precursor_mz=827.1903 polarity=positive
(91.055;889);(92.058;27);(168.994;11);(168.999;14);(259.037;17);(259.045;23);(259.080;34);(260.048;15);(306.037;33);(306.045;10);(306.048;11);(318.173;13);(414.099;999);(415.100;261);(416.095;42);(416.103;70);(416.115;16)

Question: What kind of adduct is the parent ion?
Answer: [2M+H]+
Question: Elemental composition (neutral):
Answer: C19H18F3NO4S
Question: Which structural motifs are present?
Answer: amide; sulfone; alcohol; benzene ring; pyrrolidine; trifluoromethyl
Question: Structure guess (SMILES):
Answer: O=C(c1cccc(S(=O)(=O)Cc2ccccc2)c1)N1CCC(O)(C(F)(F)F)C1
Question: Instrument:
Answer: Bruker timsTOF Pro 2
Question: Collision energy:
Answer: 60 eV
Question: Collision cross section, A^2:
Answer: 256.9
